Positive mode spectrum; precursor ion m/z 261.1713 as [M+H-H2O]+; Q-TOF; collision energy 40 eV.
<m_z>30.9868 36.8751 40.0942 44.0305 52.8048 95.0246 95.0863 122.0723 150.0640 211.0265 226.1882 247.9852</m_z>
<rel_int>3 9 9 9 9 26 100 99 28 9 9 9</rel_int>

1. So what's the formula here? C14H22N4O2
2. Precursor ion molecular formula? C14H21N4O+
3. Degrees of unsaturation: 6
4. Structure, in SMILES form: C1(CNC(=O)C2CCc3[nH]nnc3C2)CCCCC1O
